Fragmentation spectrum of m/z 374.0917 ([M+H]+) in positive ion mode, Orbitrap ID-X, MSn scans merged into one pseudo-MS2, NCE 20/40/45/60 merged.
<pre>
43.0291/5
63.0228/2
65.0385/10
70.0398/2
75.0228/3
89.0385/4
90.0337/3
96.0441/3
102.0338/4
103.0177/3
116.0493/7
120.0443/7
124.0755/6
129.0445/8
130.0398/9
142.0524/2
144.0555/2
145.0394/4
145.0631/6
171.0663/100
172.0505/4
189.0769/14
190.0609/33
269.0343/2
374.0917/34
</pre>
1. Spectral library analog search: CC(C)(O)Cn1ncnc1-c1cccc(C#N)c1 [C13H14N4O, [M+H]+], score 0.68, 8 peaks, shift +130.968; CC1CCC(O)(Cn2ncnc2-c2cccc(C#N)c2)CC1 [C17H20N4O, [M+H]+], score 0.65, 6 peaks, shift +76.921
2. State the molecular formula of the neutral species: C16H15N5O4S
3. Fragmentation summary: 189.0769 C9H9N4O+; 171.0663 C9H7N4+; 145.0631 C8H7N3+; 129.0445 C8H5N2+; 120.0443 C7H6NO+
4. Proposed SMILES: CCOc1ncccc1S(=O)(=O)NC(=O)c1ccc(-n2cnnc2)cc1
